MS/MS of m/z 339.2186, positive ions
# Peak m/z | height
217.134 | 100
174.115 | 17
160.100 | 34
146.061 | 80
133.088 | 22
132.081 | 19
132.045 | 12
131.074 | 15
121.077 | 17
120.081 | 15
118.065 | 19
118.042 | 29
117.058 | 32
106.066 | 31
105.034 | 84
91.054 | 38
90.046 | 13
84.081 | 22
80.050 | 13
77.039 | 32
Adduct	[M+H]+
Neutral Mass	338.2107
Candidate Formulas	C17H35FOS2 (0.0 ppm), C20H26N4O (+2.0 ppm), C17H36ClO2P (-8.3 ppm), C20H31FOS (+9.9 ppm); 25 CHNOPSFCl formulas within 10 ppm
Formula	C20H26N4O
Groups	amide, tertiary amine, aniline nitrogen, benzene ring, pyridine, piperazine
Smiles	c1cc(N2CCN(CC)CC2)ccc1C(=O)NC(C)c1ccncc1
Instrument	Bruker timsTOF Pro 2
Collision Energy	60 eV
Ccs	200.0
